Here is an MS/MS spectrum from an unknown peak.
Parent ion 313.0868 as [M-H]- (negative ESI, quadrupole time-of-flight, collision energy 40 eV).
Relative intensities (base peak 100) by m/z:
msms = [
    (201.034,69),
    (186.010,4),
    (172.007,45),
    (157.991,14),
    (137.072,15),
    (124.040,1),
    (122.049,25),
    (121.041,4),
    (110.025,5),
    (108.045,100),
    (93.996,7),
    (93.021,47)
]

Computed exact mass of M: 314.0936. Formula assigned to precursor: C13H17N2O5S-. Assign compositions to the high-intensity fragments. 201.034 C7H9N2O3S-; 186.010 C6H6N2O3S-; 172.007 C6H6NO3S-; 157.991 C5H4NO3S-; 108.045 C6H6NO-; 93.996 CH4NO2S-. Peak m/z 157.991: C5H4NO3S-. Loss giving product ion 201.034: C6H8O2. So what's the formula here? C13H18N2O5S. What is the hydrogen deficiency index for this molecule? 6. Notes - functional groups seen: carboxylic acid, methoxy, sulfonamide, pyridine. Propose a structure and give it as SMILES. COc1cncc(S(=O)(=O)N(C)C2(C(=O)O)CCCC2)c1.
